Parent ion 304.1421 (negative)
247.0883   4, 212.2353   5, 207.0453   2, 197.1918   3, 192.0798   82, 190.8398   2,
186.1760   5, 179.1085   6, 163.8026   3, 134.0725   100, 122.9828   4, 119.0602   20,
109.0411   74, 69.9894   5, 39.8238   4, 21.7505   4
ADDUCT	[M-H]-
FORMULA	C14H19N5O3
SMILES	CCn1cc(OC2COCC2NC(=O)c2n[nH]cc2C)cn1
INSTRUMENT	Bruker timsTOF Pro 2
COLLISION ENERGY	40 eV
CCS	176.9
